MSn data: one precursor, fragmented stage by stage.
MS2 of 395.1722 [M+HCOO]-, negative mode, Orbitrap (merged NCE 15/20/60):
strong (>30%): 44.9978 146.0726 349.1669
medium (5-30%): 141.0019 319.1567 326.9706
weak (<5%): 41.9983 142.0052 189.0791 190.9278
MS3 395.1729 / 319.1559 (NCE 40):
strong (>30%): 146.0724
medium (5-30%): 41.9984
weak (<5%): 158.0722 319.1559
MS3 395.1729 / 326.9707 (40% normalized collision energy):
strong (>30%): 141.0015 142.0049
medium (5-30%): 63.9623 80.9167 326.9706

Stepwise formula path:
C21H23N4O4-, minus C2H4O3 gives C19H19N4O-
Proposed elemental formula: C20H22N4O2
Write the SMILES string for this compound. Cc1cc(C(=O)N2CCC(CO)(c3ccccc3)C2)c2c(C)[nH]nc2n1
